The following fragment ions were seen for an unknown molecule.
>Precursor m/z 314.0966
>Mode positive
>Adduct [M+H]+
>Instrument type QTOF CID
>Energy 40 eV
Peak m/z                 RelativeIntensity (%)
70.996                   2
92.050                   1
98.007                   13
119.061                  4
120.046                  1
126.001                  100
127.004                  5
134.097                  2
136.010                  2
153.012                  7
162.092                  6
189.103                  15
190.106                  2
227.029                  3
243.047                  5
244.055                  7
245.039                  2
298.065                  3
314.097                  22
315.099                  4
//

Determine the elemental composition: C16H15N3O2S. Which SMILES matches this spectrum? CC(C)C(=O)Nc1ccc(Oc2ncnc3ccsc23)cc1. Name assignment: 2-methyl-N-(4-{thieno[3,2-d]pyrimidin-4-yloxy}phenyl)propanamide.
